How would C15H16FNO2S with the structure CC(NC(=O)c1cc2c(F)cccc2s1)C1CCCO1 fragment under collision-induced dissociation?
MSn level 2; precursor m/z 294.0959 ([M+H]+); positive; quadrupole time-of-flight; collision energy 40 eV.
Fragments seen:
m/z,Abundance
178.9968,100
151.0019,24
107.0299,6
153.0178,5
196.0238,3
81.0705,2
